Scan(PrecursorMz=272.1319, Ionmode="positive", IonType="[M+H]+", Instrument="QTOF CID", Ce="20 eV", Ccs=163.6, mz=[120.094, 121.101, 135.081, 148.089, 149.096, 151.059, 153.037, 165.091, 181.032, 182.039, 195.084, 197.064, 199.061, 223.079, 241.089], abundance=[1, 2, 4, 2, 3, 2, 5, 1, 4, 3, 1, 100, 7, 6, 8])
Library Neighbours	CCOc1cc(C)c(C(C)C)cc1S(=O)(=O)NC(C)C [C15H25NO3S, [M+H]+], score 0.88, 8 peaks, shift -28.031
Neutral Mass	271.1242
Candidate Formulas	C11H15F2N5O (+0.6 ppm), C13H21NO3S (+1.5 ppm), C14H14FN5 (+4.8 ppm), C9H21NO8 (-7.7 ppm), C13H18FNO4 (+9.7 ppm); 16 CHNOPSFCl formulas within 10 ppm
Formula	C13H21NO3S
Fragments	241.089 C12H17O3S+; 223.079 C12H15O2S+; 197.064 C10H13O2S+
Smiles	CCOc1cc(C)c(C(C)C)cc1S(=O)(=O)NC
